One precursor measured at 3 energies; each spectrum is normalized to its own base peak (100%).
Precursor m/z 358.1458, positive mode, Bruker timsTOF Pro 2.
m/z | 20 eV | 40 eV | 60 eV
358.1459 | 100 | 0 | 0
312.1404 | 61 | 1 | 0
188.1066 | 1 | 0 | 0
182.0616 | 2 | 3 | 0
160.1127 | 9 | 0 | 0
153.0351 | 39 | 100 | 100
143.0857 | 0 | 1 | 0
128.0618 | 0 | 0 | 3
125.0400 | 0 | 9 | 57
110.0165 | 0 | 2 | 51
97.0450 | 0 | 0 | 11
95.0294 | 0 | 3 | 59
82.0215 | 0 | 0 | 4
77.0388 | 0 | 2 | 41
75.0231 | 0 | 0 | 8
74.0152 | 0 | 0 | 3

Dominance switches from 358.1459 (C20H21FNO4+) to 153.0351 (C8H6FO2+) across the collision energy range.
What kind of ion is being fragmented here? [M+H]+
Which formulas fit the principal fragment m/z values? 312.1404 C19H19FNO2+; 153.0351 C8H6FO2+; 125.0400 C7H6FO+; 110.0165 C6H3FO+; 97.0450 C6H6F+; 95.0294 C6H4F+; 77.0388 C6H5+
Identify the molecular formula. C20H20FNO4
Predicted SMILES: COc1cccc(C(=O)N2CCC(C(=O)O)(c3ccccc3)CC2)c1F
